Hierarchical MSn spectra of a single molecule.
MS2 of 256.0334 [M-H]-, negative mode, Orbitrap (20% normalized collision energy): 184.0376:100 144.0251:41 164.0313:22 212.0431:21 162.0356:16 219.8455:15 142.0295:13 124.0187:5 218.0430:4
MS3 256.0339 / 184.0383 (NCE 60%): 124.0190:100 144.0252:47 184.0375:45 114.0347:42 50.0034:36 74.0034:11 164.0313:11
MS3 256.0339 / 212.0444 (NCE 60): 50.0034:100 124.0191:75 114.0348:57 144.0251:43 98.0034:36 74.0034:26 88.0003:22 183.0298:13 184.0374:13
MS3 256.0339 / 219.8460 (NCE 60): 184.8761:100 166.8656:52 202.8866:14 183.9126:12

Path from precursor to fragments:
C10H5F3N3O2-, minus CO2 gives C9H5F3N3-
{"formula": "C10H6F3N3O2", "smiles": "O=C(O)c1nnn(-c2ccccc2)c1C(F)(F)F", "name": "1-phenyl-5-(trifluoromethyl)-1H-1,2,3-triazole-4-carboxylic acid"}
